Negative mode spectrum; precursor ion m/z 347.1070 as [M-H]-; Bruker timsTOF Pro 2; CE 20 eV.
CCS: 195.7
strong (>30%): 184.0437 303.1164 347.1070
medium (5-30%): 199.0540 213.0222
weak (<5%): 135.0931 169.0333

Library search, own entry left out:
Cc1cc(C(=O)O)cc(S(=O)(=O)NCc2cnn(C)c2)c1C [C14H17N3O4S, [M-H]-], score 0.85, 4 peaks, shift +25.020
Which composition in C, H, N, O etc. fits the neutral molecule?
C17H20N2O4S
Precursor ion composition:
C17H19N2O4S-
Q: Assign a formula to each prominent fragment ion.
303.1164 C16H19N2O2S-; 213.0222 C9H9O4S-; 184.0437 C8H10NO2S-
Which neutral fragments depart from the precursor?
CO2 (carbon dioxide) to 303.1164
Compound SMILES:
CCc1cccnc1CNS(=O)(=O)c1cc(C(=O)O)cc(C)c1C
Compound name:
3-{[(3-ethylpyridin-2-yl)methyl]sulfamoyl}-4,5-dimethylbenzoic acid
